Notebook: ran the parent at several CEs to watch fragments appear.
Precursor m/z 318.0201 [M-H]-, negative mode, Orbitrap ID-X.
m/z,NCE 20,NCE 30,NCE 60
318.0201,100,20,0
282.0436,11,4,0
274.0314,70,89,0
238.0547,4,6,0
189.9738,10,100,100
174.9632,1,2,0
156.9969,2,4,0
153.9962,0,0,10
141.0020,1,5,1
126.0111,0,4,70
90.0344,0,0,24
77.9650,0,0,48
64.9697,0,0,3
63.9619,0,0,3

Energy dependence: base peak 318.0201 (C12H13ClNO5S-) at low CE -> 189.9738 (C6H5ClNO2S-) at high CE.
formula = C12H14ClNO5S
smiles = O=C(O)C1(O)CCCN(S(=O)(=O)c2ccccc2Cl)C1
